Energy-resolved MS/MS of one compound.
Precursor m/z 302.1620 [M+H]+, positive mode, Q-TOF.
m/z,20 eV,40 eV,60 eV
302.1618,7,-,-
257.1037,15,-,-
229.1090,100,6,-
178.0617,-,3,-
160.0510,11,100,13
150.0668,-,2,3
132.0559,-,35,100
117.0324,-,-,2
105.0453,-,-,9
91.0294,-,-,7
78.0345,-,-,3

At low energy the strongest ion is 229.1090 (C12H13N4O+), but at high energy 132.0559 (C7H6N3+) outgrows it.
{"fragments": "257.1037 C13H13N4O2+; 229.1090 C12H13N4O+; 160.0510 C8H6N3O+; 132.0559 C7H6N3+", "formula": "C15H19N5O2", "smiles": "CN(C)C(=O)C1CCCN1C(=O)c1ccnc2c1ncn2C"}
